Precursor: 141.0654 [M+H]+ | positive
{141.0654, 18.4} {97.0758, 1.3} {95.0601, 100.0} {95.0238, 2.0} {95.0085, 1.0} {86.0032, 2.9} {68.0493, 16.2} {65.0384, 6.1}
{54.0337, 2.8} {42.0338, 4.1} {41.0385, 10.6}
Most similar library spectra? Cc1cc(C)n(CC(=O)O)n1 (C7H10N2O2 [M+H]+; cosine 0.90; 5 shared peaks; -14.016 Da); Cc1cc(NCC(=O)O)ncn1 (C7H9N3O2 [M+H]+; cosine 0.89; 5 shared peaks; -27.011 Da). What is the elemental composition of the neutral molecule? C6H8N2O2. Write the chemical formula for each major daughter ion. 95.0601 C5H7N2+. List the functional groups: carboxylic acid, pyrazole. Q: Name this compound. 2-(4-methyl-1H-pyrazol-1-yl)acetic acid. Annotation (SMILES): Cc1cnn(CC(=O)O)c1. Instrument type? Orbitrap ID-X, MSn scans merged into one pseudo-MS2. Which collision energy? stepped or merged NCE 20/30/40/60.
